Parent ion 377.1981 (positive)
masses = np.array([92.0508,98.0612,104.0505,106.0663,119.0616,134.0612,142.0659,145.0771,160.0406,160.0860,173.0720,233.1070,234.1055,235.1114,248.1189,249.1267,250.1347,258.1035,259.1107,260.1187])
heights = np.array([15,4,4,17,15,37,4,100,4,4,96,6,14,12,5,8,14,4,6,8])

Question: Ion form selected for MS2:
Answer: [M+H]+
Question: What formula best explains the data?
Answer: C22H24N4O2
Question: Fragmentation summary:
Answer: 260.1187 C17H14N3+, 250.1347 C16H16N3+, 234.1055 C15H12N3+, 173.0720 C10H9N2O+, 145.0771 C9H9N2+, 134.0612 C8H8NO+, 119.0616 C7H7N2+, 106.0663 C7H8N+
Question: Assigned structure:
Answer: Cc1cc(C(=O)N2CCCC2)ccc1NCc1cc(=O)n2cccc(C)c2n1
Question: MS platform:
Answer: Bruker timsTOF Pro 2
Question: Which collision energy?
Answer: 60 eV
Question: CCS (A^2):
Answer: 197.6
